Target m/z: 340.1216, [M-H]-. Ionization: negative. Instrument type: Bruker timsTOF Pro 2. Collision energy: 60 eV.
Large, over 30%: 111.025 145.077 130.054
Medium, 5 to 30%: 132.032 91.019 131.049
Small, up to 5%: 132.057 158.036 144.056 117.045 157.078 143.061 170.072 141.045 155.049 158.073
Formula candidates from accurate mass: C17H16FN5O2 (+0.2 ppm), C14H22F3NO3S (+4.8 ppm), C17H19N5OS (-6.3 ppm), C11H21ClFN5O4 (+6.6 ppm), C8H19F4N5O5 (-9.8 ppm); 54 CHNOPSFCl formulas within 10 ppm. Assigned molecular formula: C17H16FN5O2. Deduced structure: N(C(=O)COc1ccccc1F)c1ccccc1-n1nnnc1CC. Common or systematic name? N-[2-(5-ethyl-1H-1,2,3,4-tetrazol-1-yl)phenyl]-2-(2-fluorophenoxy)acetamide.
